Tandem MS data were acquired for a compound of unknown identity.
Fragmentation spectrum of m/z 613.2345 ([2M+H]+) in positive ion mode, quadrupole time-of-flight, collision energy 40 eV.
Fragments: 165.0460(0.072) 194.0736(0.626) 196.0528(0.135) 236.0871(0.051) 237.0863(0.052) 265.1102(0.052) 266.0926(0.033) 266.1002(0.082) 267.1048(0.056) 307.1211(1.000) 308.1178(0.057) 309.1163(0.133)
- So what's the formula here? C16H19ClN2O2
- Give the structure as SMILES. CC(=O)N1CC(C(=O)N2CCCC2c2ccccc2Cl)C1
- Assigned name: 1-{3-[2-(2-chlorophenyl)pyrrolidine-1-carbonyl]azetidin-1-yl}ethan-1-one
